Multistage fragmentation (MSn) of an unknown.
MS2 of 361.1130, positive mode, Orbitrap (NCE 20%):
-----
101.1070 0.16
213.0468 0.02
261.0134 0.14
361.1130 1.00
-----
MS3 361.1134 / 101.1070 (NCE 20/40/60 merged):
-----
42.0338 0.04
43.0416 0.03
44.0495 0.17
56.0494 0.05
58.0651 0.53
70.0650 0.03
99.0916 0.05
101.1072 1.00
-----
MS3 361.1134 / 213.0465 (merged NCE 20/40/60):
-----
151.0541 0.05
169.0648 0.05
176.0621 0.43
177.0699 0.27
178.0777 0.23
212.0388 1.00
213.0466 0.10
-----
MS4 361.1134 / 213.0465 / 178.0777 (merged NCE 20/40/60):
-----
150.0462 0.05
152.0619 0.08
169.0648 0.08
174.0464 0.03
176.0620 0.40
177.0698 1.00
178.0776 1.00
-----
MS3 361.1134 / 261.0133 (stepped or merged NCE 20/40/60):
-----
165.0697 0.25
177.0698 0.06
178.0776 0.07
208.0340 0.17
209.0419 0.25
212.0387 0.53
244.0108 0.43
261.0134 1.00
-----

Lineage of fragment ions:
C19H22ClN2OS+, minus C14H9ClOS gives C5H13N2+
C19H22ClN2OS+, minus C5H12N2OS gives C14H10Cl+, minus Cl gives C14H10+
C19H22ClN2OS+, minus C5H12N2 gives C14H10ClOS+
Which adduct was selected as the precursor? [M+H]+. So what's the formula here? C19H21ClN2OS. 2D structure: CN1CCN(C2Cc3ccccc3[S+]([O-])c3ccc(Cl)cc32)CC1.
